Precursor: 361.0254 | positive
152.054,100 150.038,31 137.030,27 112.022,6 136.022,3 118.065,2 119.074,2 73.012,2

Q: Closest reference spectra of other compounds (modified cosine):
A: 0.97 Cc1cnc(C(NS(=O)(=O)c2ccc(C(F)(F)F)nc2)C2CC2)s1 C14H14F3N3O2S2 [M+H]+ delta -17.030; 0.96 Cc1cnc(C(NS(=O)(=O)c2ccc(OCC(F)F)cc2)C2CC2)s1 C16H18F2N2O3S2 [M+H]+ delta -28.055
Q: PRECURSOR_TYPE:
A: [M+H]+
Q: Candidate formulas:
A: C13H10ClF5O4 (-1.8 ppm), C12H10F6N2S2 (-2.3 ppm), C14H14ClFN2O2S2 (+3.3 ppm), C12H13F4O4PS (-7.5 ppm); 172 CHNOPSFCl formulas within 10 ppm
Q: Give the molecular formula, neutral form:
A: C14H14ClFN2O2S2
Q: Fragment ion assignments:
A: 112.022 C5H6NS+
Q: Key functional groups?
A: sulfonamide, benzene ring, thiazole, aryl fluoride, aryl chloride
Q: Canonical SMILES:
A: Cc1cnc(C(NS(=O)(=O)c2ccc(F)c(Cl)c2)C2CC2)s1
Q: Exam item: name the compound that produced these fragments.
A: 3-chloro-N-[cyclopropyl(5-methyl-1,3-thiazol-2-yl)methyl]-4-fluorobenzene-1-sulfonamide
Q: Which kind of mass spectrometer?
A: Bruker timsTOF Pro 2
Q: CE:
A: 20/40/60 eV combined
Q: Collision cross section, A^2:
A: 175.6
